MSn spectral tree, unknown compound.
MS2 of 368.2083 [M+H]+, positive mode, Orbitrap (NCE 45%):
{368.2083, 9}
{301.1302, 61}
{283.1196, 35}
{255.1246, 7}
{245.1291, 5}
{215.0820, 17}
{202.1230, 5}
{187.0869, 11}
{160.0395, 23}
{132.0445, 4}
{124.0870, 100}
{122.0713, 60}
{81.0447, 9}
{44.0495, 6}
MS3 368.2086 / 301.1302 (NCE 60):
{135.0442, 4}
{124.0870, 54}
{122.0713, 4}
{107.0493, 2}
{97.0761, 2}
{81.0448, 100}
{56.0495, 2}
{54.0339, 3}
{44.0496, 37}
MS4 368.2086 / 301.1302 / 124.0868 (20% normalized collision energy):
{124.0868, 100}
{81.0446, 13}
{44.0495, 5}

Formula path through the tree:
C20H26N5O2+, minus C2H11O2 gives C18H15N5+, minus C12H5N2 gives C6H10N3+
FORMULA	C20H25N5O2
SMILES	c12cncn1CCN(C(=O)NCc1ccc(C(=O)N3CCCCC3)cc1)C2
